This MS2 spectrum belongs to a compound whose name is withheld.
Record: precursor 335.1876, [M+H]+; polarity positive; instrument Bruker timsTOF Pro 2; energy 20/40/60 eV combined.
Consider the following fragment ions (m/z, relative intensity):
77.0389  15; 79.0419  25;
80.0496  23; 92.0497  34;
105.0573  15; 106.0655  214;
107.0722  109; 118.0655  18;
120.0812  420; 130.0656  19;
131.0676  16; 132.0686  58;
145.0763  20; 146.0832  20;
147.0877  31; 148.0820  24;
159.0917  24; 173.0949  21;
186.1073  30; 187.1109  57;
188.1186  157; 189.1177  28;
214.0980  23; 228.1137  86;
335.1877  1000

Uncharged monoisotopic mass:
334.1794
Write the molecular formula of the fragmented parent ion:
C20H23N4O+
Note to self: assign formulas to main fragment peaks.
228.1137 C13H14N3O+; 188.1186 C11H14N3+; 120.0812 C8H10N+; 107.0722 C7H9N+; 106.0655 C7H8N+
Fragment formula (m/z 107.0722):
C7H9N+
m/z 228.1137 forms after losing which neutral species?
C7H9N
Empirical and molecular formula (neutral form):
C20H22N4O
Double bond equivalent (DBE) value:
12
What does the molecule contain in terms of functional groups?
amide, benzene ring, pyridine, pyrazole
Give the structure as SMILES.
Cc1cc(C)n(-c2cccc(NC(=O)CC(C)c3ccncc3)c2)n1
Name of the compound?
N-[3-(3,5-dimethyl-1H-pyrazol-1-yl)phenyl]-3-(pyridin-4-yl)butanamide
